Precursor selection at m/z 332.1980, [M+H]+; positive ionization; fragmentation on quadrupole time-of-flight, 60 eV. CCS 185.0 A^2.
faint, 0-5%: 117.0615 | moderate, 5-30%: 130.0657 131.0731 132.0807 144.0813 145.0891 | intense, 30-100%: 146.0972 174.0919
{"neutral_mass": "331.1896", "precursor_ion": "C18H26N3O3+", "fragments": "174.0919 C11H12NO+, 146.0972 C10H12N+, 145.0891 C10H11N+, 144.0813 C10H10N+, 130.0657 C9H8N+", "formula": "C18H25N3O3", "rdbe": "8", "groups": "amide; lactam; methoxy; tertiary amine; benzene ring; pyrrolidine", "smiles": "COCC1(C(N)=O)CCCN1Cc1ccc2c(c1)CCC(=O)N2C"}
